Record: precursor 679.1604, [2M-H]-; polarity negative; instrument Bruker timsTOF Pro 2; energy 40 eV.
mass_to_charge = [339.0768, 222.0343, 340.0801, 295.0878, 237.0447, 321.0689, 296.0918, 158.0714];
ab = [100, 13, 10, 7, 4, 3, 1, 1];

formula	C13H16N4O5S
precursor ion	C26H31N8O10S2-
fragments	339.0768 C13H15N4O5S-, 222.0343 C9H8N3O2S-
smiles	Cc1c(S(=O)(=O)NC(CCO)C(=O)O)cnn1-c1ccccn1
